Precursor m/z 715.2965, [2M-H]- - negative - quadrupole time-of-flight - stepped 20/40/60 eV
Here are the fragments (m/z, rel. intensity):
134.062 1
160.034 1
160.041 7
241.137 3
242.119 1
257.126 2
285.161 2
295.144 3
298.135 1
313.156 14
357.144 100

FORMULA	C19H22N2O5
SMILES	CC1Oc2c(cccc2C(=O)N2C(C(=O)O)CC3CCCCC32)NC1=O
